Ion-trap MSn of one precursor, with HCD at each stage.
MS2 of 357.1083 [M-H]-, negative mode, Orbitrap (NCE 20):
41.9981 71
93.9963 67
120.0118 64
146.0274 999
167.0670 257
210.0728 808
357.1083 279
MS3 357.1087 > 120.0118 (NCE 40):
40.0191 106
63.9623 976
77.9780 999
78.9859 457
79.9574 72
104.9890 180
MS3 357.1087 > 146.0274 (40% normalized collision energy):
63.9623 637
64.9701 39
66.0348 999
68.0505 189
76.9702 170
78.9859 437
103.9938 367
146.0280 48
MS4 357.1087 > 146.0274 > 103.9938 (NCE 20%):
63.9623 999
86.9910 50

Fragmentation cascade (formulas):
C16H19F2N2O3S- -(C13H13F2NO)-> C3H6NO2S-
C16H19F2N2O3S- -(C11H11F2NO)-> C5H8NO2S- -(C2H4N)-> C3H4O2S-
1. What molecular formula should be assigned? C16H20F2N2O3S
2. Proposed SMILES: CC1(c2ccc(F)c(F)c2)CC1C(=O)NC1CC(NS(C)(=O)=O)C1
